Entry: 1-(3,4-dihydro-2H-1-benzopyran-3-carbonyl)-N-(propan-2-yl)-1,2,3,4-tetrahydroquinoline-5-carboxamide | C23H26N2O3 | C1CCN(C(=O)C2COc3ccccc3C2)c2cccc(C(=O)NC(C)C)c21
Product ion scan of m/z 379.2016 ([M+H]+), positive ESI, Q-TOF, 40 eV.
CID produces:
Medium (5 to 30%): 106.066 [C7H8N+], 107.049 [C7H7O+], 132.081 [C9H10N+], 146.097 [C10H12N+], 175.050, 177.102 [C10H13N2O+], 186.056 [C11H8NO2+], 186.092 [C12H12NO+], 188.107 [C12H14NO+], 189.105, 203.082 [C11H11N2O2+], 231.149 [C14H19N2O+], 245.128 [C14H17N2O2+], 273.159 [C16H21N2O2+], 294.148 [C19H20NO2+] | Large (over 30%): 105.070 [C8H9+], 133.065 [C9H9O+], 134.097 [C9H12N+], 160.076 [C10H10NO+], 219.150 [C13H19N2O+]
CCS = 197.5
